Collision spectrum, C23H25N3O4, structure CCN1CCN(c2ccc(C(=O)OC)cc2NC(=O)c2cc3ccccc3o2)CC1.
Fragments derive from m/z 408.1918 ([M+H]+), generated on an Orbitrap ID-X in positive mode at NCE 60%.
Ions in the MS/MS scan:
picco 44.049: 0.04 C2H6N+
picco 70.065: 0.03 C4H8N+
picco 72.080: 0.15 C4H10N+
picco 84.080: 0.06 C5H10N+
picco 89.038: 0.09 C7H5+
picco 131.049: 0.04
picco 145.028: 1.00 C9H5O2+
picco 147.044: 0.02 C9H7O2+
picco 177.065: 0.04 C9H9N2O2+
picco 203.081: 0.03 C11H11N2O2+
picco 218.092: 0.02
picco 230.092: 0.04 C12H12N3O2+
picco 233.116: 0.03
picco 244.108: 0.03 C13H14N3O2+
picco 246.124: 0.02 C13H16N3O2+
picco 305.092: 0.04 C18H13N2O3+
picco 319.108: 0.07 C19H15N2O3+
